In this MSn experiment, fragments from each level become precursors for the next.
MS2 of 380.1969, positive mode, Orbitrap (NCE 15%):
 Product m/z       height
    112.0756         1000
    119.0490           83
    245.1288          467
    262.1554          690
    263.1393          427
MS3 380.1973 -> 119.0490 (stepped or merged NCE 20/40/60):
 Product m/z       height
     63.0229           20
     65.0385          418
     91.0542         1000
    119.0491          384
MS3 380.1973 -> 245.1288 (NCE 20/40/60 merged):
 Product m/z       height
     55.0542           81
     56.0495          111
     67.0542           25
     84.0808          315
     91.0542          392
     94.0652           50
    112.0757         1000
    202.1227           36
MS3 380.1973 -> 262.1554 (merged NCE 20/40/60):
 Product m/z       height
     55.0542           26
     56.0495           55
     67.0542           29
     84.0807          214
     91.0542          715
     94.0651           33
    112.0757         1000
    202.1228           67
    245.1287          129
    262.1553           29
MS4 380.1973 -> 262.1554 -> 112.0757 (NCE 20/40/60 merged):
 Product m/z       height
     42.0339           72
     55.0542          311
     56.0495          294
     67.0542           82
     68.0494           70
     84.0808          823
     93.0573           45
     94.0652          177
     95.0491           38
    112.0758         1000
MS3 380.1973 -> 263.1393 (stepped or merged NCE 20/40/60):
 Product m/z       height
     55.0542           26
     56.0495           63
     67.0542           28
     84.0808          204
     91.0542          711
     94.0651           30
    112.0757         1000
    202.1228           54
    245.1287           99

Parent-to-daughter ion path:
C22H26N3O3+ -(C14H19N3O2)-> C8H7O+
C22H26N3O3+ -(C8H9NO)-> C14H17N2O2+
C22H26N3O3+ -(C8H6O)-> C14H20N3O2+ -(C8H10N2O)-> C6H10NO+
{"adduct": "[M+H]+", "formula": "C22H25N3O3", "smiles": "O=C(NCc1ccccc1)C1CCN(C(=O)NC2COc3ccccc32)CC1"}
